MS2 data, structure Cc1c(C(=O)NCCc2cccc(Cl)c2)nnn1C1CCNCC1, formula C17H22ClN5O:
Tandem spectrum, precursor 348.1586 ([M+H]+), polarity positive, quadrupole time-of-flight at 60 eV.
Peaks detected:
mass=142.0779; int=10 | mass=139.0320; int=52; annotation=C8H8Cl+ | mass=137.0710; int=10 | mass=136.0764; int=34 | mass=124.0769; int=13 | mass=109.0765; int=9
mass=108.0817; int=35 | mass=103.0552; int=100; annotation=C8H7+ | mass=100.0770; int=18 | mass=93.0584; int=25 | mass=84.0820; int=74; annotation=C5H10N+ | mass=84.0458; int=9
mass=82.0660; int=59; annotation=C5H8N+ | mass=80.0505; int=17 | mass=77.0396; int=27; annotation=C6H5+
